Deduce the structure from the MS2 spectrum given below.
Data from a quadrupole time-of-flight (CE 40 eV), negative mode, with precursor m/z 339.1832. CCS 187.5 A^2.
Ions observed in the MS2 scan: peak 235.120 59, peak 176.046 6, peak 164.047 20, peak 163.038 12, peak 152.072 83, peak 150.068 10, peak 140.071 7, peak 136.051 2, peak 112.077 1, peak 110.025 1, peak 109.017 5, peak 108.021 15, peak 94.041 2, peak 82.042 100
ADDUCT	[M-H]-
FORMULA	C19H24N4O2
GROUPS	amide, lactam, benzene ring, pyrazole
SMILES	CC(C)N1CC(C(=O)Nc2ccnn2CCc2ccccc2)CC1=O
NAME	5-oxo-N-[1-(2-phenylethyl)-1H-pyrazol-5-yl]-1-(propan-2-yl)pyrrolidine-3-carboxamide
